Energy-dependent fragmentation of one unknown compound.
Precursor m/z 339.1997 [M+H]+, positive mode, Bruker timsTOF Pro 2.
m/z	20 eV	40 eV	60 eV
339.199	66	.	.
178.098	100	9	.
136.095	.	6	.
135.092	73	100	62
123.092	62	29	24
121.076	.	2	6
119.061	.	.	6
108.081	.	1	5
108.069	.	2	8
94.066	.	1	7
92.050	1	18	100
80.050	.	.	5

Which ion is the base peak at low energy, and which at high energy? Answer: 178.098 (C9H12N3O+) and 92.050 (C6H6N+), respectively.
Q: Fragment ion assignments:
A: 178.098 C9H12N3O+; 135.092 C8H11N2+; 123.092 C7H11N2+; 92.050 C6H6N+
Q: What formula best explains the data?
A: C17H24F2N4O
Q: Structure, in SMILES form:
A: CN(C)c1ncccc1CNC(=O)NC1CCC2(CC1)CC2(F)F
